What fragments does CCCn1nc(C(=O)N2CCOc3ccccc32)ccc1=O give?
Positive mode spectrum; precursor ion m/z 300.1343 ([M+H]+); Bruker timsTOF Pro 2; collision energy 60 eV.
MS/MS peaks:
77.039 322
79.055 449
93.034 159
95.024 468
106.029 154
106.066 999
107.049 140
116.051 152
120.045 720
123.020 207
134.061 747
136.076 149
